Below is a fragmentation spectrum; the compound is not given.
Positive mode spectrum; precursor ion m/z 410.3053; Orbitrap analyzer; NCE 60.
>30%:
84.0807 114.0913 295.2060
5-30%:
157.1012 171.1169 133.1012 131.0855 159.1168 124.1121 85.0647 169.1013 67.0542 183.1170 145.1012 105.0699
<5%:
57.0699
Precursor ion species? [M+H]+
Neutral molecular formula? C27H39NO2
Class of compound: Benzenoids / Fluorenes
Best-matching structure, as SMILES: Cc1c(C(C)C2NCC(C)CC2O)ccc2c1CC1C2CC=C2CC(O)CCC21C
Library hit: Veratramine
